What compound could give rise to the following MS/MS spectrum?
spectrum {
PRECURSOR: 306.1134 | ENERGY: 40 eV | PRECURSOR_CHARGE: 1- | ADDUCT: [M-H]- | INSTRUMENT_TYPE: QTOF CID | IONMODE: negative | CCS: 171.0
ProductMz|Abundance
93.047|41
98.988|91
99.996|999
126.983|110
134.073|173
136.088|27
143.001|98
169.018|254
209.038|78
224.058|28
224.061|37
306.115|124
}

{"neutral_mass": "307.1200", "precursor_ion": "C14H17ClN5O-", "fragments": "169.018 C7H6ClN2O-; 134.073 C7H8N3-; 99.996 C4H3ClN-", "formula": "C14H18ClN5O", "rdbe": "8", "groups": "amide; tertiary amine; piperazine; imidazole; aryl chloride", "smiles": "CN1CCN(C(=O)c2cc(Cl)c[nH]2)CC1c1nccn1C", "name": "4-(4-chloro-1H-pyrrole-2-carbonyl)-1-methyl-2-(1-methyl-1H-imidazol-2-yl)piperazine"}
